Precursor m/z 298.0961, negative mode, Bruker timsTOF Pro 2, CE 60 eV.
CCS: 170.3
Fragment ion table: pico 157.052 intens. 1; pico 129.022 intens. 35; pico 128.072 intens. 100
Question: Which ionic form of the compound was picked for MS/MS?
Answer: [M-H]-
Question: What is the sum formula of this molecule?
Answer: C13H18ClN3O3
Question: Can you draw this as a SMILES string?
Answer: Cc1nn(CC(=O)N2CCCC(C(=O)O)C2)c(C)c1Cl
Question: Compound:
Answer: 1-[2-(4-chloro-3,5-dimethyl-1H-pyrazol-1-yl)acetyl]piperidine-3-carboxylic acid
